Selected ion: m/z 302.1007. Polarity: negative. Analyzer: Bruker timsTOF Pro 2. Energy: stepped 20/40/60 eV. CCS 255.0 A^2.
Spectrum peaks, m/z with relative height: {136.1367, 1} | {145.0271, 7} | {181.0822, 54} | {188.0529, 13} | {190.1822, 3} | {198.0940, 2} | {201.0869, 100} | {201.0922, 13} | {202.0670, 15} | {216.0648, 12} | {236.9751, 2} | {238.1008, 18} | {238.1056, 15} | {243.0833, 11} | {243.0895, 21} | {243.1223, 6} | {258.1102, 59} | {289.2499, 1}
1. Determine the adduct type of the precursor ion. [M-H]-
2. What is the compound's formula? C14H16F3NO3
3. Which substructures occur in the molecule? carboxylic acid, amide, benzene ring, trifluoromethyl
4. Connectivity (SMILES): CN(Cc1cccc(C(F)(F)F)c1)C(=O)C(C)(C)C(=O)O
5. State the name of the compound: 2,2-dimethyl-2-[methyl({[3-(trifluoromethyl)phenyl]methyl})carbamoyl]acetic acid
